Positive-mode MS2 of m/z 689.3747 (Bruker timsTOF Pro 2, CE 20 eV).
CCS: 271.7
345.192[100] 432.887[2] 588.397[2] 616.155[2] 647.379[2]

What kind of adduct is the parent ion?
[2M+H]+
Predicted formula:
C18H24N4O3
Interpreted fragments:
345.192 C18H25N4O3+
